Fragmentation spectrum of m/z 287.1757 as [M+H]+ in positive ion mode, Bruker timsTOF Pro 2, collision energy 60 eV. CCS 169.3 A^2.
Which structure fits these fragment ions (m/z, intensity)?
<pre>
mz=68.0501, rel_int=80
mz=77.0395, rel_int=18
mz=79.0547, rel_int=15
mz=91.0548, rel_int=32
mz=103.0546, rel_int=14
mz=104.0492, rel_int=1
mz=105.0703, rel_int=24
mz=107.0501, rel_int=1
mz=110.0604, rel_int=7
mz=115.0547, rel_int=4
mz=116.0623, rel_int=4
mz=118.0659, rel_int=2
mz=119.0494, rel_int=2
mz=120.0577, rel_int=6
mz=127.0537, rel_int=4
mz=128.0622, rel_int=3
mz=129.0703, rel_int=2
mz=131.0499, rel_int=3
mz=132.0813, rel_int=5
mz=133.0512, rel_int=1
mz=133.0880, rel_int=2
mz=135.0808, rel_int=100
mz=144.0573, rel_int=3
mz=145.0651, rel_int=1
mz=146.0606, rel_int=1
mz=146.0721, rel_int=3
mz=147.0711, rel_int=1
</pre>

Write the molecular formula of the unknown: C17H22N2O2
Compound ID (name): 2-[(3,5-dimethyl-1,2-oxazol-4-yl)methyl]-7-methoxy-2,3,4,5-tetrahydro-1H-2-benzazepine
Structural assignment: COc1ccc2c(c1)CCCN(Cc1c(C)noc1C)C2
